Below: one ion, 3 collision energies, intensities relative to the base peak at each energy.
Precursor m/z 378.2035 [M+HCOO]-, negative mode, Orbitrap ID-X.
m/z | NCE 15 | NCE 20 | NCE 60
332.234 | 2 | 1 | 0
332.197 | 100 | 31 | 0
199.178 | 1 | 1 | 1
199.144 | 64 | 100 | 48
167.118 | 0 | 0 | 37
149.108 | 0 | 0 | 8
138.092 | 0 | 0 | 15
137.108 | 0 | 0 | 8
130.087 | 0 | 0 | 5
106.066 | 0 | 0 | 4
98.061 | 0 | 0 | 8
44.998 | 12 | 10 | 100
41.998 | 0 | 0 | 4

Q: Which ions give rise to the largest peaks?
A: 332.197 C18H26N3O3-; 199.144 C10H19N2O2-; 167.118 C9H15N2O-; 138.092 C8H12NO-
Q: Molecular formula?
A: C18H27N3O3
Q: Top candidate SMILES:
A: COCC(C)NC(=O)C1CCCN(C(=O)Nc2cccc(C)c2)C1
